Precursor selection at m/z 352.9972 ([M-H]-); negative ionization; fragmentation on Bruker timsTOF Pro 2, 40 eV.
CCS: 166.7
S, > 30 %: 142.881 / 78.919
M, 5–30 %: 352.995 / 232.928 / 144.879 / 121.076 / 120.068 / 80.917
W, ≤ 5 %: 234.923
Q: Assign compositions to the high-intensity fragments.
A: 232.928 C7H6BrO2S-; 121.076 C7H9N2-; 78.919 Br-
Q: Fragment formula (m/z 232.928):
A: C7H6BrO2S-
Q: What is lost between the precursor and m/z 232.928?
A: C7H8N2
Q: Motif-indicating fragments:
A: 78.919 = bromide
Q: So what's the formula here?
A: C14H15BrN2O2S
Q: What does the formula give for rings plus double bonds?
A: 8
Q: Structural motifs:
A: aniline nitrogen, sulfonamide, benzene ring, pyridine, aryl bromide
Q: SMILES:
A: Cc1ccc(S(=O)(=O)Nc2c(C)ccnc2C)c(Br)c1
